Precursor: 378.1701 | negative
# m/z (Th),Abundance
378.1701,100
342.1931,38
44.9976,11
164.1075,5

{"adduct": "[M+Cl]-", "neutral_mass": "343.2008", "formula": "C18H25N5O2", "fragments": "342.1931 C18H24N5O2-, 164.1075 C10H14NO-", "smiles": "Cc1nc2n(n1)CC(NC(=O)Nc1cccc(OCC(C)C)c1)CC2", "instrument": "Orbitrap ID-X", "collision_energy": "NCE 15%"}
